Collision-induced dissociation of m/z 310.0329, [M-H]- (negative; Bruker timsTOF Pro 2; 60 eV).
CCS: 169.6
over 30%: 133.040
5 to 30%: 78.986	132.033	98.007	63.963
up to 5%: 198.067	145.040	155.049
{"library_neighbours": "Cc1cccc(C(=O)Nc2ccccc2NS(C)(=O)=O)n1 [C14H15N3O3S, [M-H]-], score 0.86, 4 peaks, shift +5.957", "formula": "C12H13N3O3S2", "smiles": "c1ccc(NS(C)(=O)=O)c(NC(=O)c2cnc(C)s2)c1"}
